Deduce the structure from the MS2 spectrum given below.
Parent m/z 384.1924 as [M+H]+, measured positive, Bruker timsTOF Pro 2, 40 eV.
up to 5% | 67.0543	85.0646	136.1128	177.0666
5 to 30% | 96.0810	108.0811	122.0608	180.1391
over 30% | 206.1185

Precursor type [M+H]+; M(neutral) = 384.1924 - 1.0073 = 383.1851 Da.
The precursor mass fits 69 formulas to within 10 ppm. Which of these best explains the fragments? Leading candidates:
C14H25N9O2S -0.2 ppm, 100%
C18H26FN3O5 -1.4 ppm, 100%
C21H25N3O4 +1.6 ppm, 100%
Rather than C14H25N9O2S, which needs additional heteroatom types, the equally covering C21H25N3O4 is selected (+1.6 ppm, RDBE 11).
The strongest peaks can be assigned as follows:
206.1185 C12H16NO2+, loss of C9H10N2O2
180.1391 C11H18NO+, loss of C10H8N2O3
177.0666 C9H9N2O2+, loss of C12H17NO2
122.0608 C7H8NO+, loss of C14H18N2O3
108.0811 C7H10N+, loss of C14H16N2O4
96.0810 C6H10N+, loss of C15H16N2O4
67.0543 C5H7+, loss of C16H19N3O4
Substructure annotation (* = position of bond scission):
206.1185 *C(=O)c1cc(C)n(C2CCOCC2)c1C
180.1391 *c1cc(C)n(C2CCOCC2)c1C
177.0666 *Nc1ccc2c(c1)NC(=O)C(C)O2
122.0608 *C(=O)c1cc(C)n(*)c1C
We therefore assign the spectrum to c12ccc(NC(=O)c3cc(C)n(C4CCOCC4)c3C)cc1NC(=O)C(C)O2, a compound of formula C21H25N3O4.
